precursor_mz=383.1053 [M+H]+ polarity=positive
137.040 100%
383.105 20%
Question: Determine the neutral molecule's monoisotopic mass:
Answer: 382.0974
Question: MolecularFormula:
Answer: C15H18F4N2O3S
Question: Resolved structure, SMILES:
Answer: FC(F)(F)C1CN(C(=O)c2cccc(F)c2C)CC1S(=O)(=O)N(C)C
Question: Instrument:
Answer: Bruker timsTOF Pro 2
Question: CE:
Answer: 20 eV
Question: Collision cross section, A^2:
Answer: 175.3
